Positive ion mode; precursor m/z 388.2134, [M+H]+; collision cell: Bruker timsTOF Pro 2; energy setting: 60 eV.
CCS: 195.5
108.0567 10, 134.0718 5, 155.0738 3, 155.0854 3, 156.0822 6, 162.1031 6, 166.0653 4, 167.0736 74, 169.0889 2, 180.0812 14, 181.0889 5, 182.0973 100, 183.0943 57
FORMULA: C23H25N5O
PRECURSOR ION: C23H26N5O+
SMILES: CC(NC(=O)C1CCN(c2cnccn2)CC1)c1ccc(-c2ccncc2)cc1
